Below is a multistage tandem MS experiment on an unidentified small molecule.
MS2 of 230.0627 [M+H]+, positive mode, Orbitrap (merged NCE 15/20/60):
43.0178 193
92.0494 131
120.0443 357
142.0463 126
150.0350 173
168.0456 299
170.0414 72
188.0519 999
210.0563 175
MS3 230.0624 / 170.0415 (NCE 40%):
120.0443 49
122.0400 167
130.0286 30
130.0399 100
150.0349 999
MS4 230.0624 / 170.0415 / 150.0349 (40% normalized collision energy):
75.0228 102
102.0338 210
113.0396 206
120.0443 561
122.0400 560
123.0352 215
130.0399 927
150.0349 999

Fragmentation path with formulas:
C10H10F2NO3+, minus C2H4O2 gives C8H6F2NO+, minus FH gives C8H5FNO+
1. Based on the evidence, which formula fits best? C10H9F2NO3
2. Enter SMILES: CC(=O)Nc1ccccc1C(F)(F)C(=O)O
